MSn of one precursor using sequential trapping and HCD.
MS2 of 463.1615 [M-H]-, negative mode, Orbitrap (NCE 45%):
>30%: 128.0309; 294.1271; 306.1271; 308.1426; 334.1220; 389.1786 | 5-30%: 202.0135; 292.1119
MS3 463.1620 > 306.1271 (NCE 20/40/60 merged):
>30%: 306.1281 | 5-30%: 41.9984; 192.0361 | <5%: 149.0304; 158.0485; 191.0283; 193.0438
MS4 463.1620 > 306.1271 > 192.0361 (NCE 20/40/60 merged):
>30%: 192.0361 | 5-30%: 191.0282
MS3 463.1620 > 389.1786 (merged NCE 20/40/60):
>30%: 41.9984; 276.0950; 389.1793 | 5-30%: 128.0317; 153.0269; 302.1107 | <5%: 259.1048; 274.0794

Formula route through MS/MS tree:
C22H25F2N4O3S- -(C7H5F2NO)-> C15H20N3O2S- -(C6H12NO)-> C9H8N2OS-
Formula: C22H26F2N4O3S
Smiles: O=C(CSc1nc(=O)n(CCN2CCOCC2)c2c1CCCC2)Nc1ccc(F)c(F)c1
